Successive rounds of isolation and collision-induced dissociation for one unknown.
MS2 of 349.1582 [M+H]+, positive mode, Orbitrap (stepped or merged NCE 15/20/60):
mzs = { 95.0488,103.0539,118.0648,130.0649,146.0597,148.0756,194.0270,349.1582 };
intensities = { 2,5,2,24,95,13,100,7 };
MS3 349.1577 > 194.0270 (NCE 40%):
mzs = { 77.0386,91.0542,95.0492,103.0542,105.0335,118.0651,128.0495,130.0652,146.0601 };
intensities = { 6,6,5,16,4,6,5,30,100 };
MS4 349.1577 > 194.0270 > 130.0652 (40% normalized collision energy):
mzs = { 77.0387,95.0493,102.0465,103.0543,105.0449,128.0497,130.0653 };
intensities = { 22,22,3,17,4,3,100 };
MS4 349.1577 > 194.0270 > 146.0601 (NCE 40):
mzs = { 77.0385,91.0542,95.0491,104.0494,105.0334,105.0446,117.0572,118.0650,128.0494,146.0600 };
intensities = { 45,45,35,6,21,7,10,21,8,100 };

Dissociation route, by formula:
C18H25N2O3S+ -(C9H17NO)-> C9H8NO2S+ -(O2S)-> C9H8N+
C18H25N2O3S+ -(C9H17NO)-> C9H8NO2S+ -(OS)-> C9H8NO+
Question: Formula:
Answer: C18H24N2O3S
Question: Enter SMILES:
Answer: c1cccc2c(S(=O)(=O)NC(=O)CCCC3CCCC3)cn(C)c12
